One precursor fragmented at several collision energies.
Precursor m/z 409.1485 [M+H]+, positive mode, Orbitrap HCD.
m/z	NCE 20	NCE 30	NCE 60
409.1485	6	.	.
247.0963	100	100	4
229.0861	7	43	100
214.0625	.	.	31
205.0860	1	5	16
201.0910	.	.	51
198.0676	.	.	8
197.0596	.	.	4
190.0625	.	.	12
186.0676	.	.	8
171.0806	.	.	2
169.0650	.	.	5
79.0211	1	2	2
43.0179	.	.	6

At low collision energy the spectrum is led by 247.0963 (C14H15O4+); at high energy, 229.0861 (C14H13O3+) takes over.
Formula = C20H24O9
Smiles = c1c(OC2OC(CO)C(O)C(O)C2O)cc(OC)c2c(O)c(C(C)=O)c(C)cc12
Name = Tinnevellin glucoside
Reported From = Senna alexandrina
